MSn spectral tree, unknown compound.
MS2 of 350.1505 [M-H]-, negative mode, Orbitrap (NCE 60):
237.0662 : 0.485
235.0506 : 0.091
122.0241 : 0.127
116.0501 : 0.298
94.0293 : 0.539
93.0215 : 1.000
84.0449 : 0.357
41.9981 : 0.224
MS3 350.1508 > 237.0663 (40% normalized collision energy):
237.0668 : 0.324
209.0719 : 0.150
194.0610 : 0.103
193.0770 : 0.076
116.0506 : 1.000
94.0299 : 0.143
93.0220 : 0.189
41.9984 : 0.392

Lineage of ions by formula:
C20H20N3O3- -(C6H11NO)-> C14H9N2O2-
Formula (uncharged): C20H21N3O3
Tentative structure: O=C1CCCN1CCC1CN(C(=O)c2cc[nH]c(=O)c2)c2ccccc21
